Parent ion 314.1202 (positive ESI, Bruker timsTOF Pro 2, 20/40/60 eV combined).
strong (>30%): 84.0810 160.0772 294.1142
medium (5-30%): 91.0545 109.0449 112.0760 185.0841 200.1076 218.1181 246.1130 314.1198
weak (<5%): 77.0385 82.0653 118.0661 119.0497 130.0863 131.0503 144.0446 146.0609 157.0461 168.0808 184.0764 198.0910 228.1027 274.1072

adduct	[M+H]+
formula	C15H17F2NO4
smiles	CC1(C(=O)O)CCN(C(=O)Cc2ccccc2OC(F)F)C1
